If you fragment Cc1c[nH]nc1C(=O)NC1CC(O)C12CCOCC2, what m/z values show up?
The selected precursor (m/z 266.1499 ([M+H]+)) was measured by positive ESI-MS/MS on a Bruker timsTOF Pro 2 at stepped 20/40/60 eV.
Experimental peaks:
[266.1505,150]
[248.1395,85]
[140.1073,74]
[138.0668,56]
[126.0666,156]
[123.0809,111]
[109.0401,1000]
[108.0561,27]
[105.0701,32]
[95.0859,29]
[93.0704,40]
[77.0393,40]
